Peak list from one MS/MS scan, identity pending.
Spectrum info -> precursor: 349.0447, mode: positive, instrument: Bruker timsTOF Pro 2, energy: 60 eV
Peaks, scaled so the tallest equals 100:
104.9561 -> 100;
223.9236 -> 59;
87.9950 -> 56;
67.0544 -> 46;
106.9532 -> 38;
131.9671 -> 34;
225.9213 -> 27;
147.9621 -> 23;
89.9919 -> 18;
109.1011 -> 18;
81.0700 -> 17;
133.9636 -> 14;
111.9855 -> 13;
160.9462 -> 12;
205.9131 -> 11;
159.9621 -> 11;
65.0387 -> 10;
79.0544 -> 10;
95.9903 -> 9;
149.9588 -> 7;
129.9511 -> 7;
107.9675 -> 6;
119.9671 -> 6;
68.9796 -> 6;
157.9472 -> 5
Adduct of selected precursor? [M+H]+. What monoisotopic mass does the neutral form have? 348.0369. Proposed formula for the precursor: C13H18ClN2O3S2+. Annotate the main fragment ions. 223.9236 C5H3ClNO3S2+; 205.9131 C5HClNO2S2+; 159.9621 C5H3ClNOS+; 131.9671 C4H3ClNS+; 109.1011 C8H13+; 81.0700 C6H9+; 67.0544 C5H7+; 65.0387 C5H5+. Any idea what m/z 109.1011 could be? C8H13+. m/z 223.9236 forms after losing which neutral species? C8H15N. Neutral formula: C13H17ClN2O3S2. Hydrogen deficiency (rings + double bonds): 6. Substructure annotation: amide, sulfonamide, thiophene, aryl chloride. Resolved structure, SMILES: NS(=O)(=O)c1sc(Cl)cc1C(=O)NCCC1=CCCCC1.
